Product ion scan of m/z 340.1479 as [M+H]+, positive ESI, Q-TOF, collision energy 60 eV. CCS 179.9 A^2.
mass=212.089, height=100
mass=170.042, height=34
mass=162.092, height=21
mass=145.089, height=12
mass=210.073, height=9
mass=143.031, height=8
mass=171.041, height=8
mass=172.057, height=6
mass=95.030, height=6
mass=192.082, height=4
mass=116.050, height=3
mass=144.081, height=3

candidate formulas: C13H20F3N3O4 (+0.1 ppm), C11H17N9O4 (+0.8 ppm), C15H24ClF2NO3 (-1.9 ppm), C16H19F2N3O3 (+3.5 ppm), C9H16F3N9O2 (+8.0 ppm); 48 CHNOPSFCl formulas within 10 ppm
formula: C16H19F2N3O3
groups: lactam, urea, benzene ring
smiles: O=C(NC1CCCN(c2ccc(OC(F)F)cc2)C1=O)N1CCC1
name: N-{1-[4-(difluoromethoxy)phenyl]-2-oxopiperidin-3-yl}azetidine-1-carboxamide
